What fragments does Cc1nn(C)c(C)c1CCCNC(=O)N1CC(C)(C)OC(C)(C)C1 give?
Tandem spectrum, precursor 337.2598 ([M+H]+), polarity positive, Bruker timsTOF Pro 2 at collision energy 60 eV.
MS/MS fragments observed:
mz            intensity (%)
===========================
194.129       29.1
151.124       19.3
149.108       5.1
137.108       9.7
126.128       20.2
123.092       100.0
111.105       7.1
111.092       12.6
109.076       10.7
108.082       5.1
96.082        14.3
94.065        6.1
82.066        23.1
73.065        3.8
70.066        5.7
Ion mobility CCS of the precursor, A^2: 184.8
